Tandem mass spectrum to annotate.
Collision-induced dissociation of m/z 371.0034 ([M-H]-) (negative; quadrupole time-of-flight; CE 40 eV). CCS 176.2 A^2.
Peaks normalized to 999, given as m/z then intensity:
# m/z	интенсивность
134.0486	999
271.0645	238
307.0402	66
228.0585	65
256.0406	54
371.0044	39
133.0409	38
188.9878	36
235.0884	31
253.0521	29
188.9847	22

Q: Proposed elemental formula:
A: C15H14Cl2N2O3S
Q: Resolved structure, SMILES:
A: Cc1cc(Cl)c(C)c(S(=O)(=O)Nc2cccc(C(N)=O)c2)c1Cl
